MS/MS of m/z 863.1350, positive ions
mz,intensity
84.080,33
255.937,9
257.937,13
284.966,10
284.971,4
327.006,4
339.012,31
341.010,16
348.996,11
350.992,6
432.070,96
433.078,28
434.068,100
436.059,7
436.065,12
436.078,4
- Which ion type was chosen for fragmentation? [2M+H]+
- Formula: C21H19Cl2N3OS
- Diagnostic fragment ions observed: 84.080 = tetrahydropyridinium (piperidine type)
- What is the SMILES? O=C(c1csc(-c2ccc(Cl)c(Cl)c2)n1)N1CCC(Nc2ccccc2)CC1
- Instrument: Bruker timsTOF Pro 2
- Collision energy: 20/40/60 eV combined
- CCS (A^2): 282.1
